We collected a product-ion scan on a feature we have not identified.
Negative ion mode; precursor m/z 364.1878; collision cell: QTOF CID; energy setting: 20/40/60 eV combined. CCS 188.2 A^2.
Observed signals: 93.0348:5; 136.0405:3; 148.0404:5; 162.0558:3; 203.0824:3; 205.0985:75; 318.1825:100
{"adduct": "[M+HCOO]-", "fragments": "318.1825 C17H24N3O3-, 205.0985 C11H13N2O2-, 148.0404 C8H6NO2-", "formula": "C17H25N3O3", "groups": "amide, phenol, urea, benzene ring, piperazine", "smiles": "CC(C)(C)CNC(=O)N1CCN(C(=O)c2cccc(O)c2)CC1"}
